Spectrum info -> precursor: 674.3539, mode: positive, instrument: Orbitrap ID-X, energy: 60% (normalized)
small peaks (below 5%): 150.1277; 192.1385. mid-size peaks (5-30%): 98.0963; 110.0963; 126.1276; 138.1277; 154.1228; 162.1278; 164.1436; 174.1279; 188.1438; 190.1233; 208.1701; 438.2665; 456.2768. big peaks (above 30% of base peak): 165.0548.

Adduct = [M+H]+
Neutral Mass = 673.3462
Precursor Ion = C36H52NO11+
Fragments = 456.2768 C27H38NO5+; 208.1701 C13H22NO+; 188.1438 C13H18N+; 165.0548 C9H9O3+; 164.1436 C11H18N+; 162.1278 C11H16N+; 138.1277 C9H16N+; 98.0963 C6H12N+
Formula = C36H51NO11
Rdbe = 12
Groups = ester, alcohol, methoxy, tertiary amine, benzene ring, piperidine
Smiles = COc1ccc(C(=O)OC2CCC3(C)C4CCC5C6(O)CC(O)C7(O)C(CN8CC(C)CCC8C7(C)O)C6(O)CC53OC24O)cc1OC
Name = veratridine
Reported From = Zieria smithii, Zanthoxylum ovalifolium and 25 more
